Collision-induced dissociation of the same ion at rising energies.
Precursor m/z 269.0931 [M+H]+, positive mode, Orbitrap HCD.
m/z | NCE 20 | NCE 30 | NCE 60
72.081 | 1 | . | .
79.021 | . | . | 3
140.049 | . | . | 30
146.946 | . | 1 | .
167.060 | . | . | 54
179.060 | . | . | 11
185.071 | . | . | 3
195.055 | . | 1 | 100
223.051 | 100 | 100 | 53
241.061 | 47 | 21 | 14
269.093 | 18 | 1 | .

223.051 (C13H7N2O2+) is most intense at low collision energy but is overtaken by 195.055 (C12H7N2O+) at high collision energy.
fragments: 241.061 C13H9N2O3+, 223.051 C13H7N2O2+, 195.055 C12H7N2O+, 179.060 C12H7N2+, 167.060 C11H7N2+
formula: C15H12N2O3
smiles: CCOC(=O)c1c[nH]c2c(ccc3cccnc32)c1=O
